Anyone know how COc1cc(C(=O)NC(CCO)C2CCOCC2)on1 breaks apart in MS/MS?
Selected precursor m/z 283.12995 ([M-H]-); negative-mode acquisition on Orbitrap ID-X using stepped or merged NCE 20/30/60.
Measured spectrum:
{"mz": [41.00286, 41.99810, 44.01373, 65.99803, 98.02426, 110.06071, 139.07594, 140.07115, 184.09734, 283.12958], "intensity": [2, 15, 5, 100, 8, 3, 21, 13, 9, 19], "assignment": ["C2HO-", "CNO-", "CH2NO-", "C3NO-", "C4H4NO2-", "C6H8NO-", "C8H11O2-", "C7H10NO2-", "C9H14NO3-", "C13H19N2O5-"]}
